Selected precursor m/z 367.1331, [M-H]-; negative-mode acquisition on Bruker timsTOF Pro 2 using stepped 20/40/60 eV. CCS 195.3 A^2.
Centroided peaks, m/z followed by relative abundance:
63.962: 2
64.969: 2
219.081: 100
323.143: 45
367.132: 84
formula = C17H24N2O5S
groups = carboxylic acid, tertiary amine, sulfonamide, benzene ring, piperidine, morpholine
smiles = Cc1cc(S(=O)(=O)N2CCC3OCCN(C)C3C2)cc(C(=O)O)c1C
